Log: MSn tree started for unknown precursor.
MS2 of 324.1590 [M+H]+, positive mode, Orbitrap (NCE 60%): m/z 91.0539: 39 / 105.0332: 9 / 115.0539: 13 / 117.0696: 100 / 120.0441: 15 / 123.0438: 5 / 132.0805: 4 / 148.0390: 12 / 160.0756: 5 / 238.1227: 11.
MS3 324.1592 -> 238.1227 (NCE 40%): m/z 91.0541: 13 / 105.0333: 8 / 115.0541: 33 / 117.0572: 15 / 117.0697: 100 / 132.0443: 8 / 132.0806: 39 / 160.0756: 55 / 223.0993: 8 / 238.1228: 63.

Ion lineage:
C20H22NO3+ -(C4H6O2)-> C16H16NO+
1. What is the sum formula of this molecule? C20H21NO3
2. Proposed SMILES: O=C(Nc1cccc(C2OCCCO2)c1)C1(c2ccccc2)CC1
